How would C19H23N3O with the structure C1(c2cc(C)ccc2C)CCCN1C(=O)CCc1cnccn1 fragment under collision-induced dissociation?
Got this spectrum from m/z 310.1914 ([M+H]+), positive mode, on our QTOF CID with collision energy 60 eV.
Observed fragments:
mz 79.030 | height 13 | assignment C4H3N2+; mz 80.050 | height 7 | assignment C5H6N+; mz 106.053 | height 3 | assignment C6H6N2+; mz 107.061 | height 100 | assignment C6H7N2+; mz 129.070 | height 4 | assignment C10H9+; mz 135.056 | height 11 | assignment C7H7N2O+
